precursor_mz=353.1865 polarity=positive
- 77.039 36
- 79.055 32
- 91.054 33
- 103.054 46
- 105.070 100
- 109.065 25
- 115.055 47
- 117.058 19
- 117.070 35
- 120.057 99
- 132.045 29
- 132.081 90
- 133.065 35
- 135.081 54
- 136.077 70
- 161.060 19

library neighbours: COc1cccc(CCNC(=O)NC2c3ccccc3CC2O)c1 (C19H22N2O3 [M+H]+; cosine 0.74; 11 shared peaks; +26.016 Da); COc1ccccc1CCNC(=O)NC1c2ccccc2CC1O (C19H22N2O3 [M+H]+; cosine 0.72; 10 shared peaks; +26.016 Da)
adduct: [M+H]+
candidate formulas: C14H30ClN4O2P (-0.8 ppm), C21H24N2O3 (+1.5 ppm), C14H29FN4OS2 (+7.2 ppm), C19H23F3N2O (+8.4 ppm); 49 CHNOPSFCl formulas within 10 ppm
formula: C21H24N2O3
precursor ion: C21H25N2O3+
groups: amide, methoxy, benzene ring
name: N-(2,3-dihydro-1H-inden-5-yl)-3-acetamido-3-(4-methoxyphenyl)propanamide
smiles: COc1ccc(C(CC(=O)Nc2ccc3c(c2)CCC3)NC(C)=O)cc1
instrument: Bruker timsTOF Pro 2
collision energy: 60 eV
ccs: 196.8
